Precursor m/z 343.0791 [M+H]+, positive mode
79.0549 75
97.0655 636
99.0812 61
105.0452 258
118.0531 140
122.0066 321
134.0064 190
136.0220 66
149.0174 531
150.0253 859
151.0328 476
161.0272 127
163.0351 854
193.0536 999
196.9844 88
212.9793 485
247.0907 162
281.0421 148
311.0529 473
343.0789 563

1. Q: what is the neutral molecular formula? C14H18N2O4S2
2. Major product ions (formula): 193.0536 C7H13O4S+, 150.0253 C7H6N2S+, 97.0655 C6H9O+
3. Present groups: methoxy; sulfonamide; benzene ring
4. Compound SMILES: COC(CS(=O)(=O)Nc1nsc2ccccc12)C1CCOC1
5. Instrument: Bruker timsTOF Pro 2
6. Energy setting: 20/40/60 eV combined
7. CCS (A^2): 174.1
